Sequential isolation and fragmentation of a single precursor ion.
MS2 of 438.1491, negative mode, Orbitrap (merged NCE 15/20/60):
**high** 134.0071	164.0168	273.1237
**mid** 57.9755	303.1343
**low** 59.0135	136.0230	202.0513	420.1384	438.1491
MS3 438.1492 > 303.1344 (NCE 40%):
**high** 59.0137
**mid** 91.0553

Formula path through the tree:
C23H24N3O4S- -(C7H5NS)-> C16H19N2O4-
Adduct: [M-H]-
Formula: C23H25N3O4S
Smiles: O=C(NC(Cc1ccccc1)C(=O)N1CCCC1)C(O)C(O)c1nc2ccccc2s1
